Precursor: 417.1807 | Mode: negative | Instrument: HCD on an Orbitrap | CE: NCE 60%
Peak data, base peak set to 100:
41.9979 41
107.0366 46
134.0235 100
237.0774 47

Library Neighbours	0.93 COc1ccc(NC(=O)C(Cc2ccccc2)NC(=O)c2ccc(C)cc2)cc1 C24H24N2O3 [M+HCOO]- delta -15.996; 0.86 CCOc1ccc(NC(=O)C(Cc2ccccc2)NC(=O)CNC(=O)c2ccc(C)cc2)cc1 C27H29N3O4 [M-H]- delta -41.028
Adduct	[M-H]-
Candidate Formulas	C18H28F6N2S (+0.6 ppm), C25H26N2O4 (-3.1 ppm), C21H30N4OS2 (+4.5 ppm); 70 CHNOPSFCl formulas within 5 ppm
Formula	C25H26N2O4
Fragments	237.0774 C15H11NO2-, 134.0235 C7H4NO2-, 107.0366 C6H5NO-
Rdbe	14
Smiles	CCOc1ccc(NC(=O)C(Cc2ccccc2)NC(=O)c2ccc(OC)cc2)cc1
